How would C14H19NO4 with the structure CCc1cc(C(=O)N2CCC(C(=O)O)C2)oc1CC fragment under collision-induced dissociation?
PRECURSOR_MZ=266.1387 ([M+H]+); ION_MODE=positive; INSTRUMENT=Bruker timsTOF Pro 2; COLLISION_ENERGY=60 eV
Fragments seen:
# 5 to 30%
77.0388 [C6H5+], 93.0706 [C7H9+], 108.0572 [C7H8O+], 136.0521 [C8H8O2+]
# over 30%
79.0545 [C6H7+], 80.0623 [C6H8+], 95.0860 [C7H11+], 151.0758 [C9H11O2+]
CCS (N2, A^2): 162.1
